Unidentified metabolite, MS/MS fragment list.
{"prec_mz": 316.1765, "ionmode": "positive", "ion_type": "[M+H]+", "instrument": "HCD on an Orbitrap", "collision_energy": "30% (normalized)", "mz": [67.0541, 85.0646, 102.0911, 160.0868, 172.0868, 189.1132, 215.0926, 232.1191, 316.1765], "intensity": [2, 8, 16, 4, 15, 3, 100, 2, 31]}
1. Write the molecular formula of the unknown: C16H21N5O2
2. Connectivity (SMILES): Cn1nccc1-c1ccc(CNC(=O)NC2CCOCC2)cn1
